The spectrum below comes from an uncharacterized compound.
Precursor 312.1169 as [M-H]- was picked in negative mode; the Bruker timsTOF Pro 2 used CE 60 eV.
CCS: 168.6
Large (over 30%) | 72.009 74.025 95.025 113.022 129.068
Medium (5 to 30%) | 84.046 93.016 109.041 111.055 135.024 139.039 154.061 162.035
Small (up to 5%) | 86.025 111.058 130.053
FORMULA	C14H17F2N3O3
SMILES	CC(NC(=O)N1CCOC(C(N)=O)C1)c1cccc(F)c1F
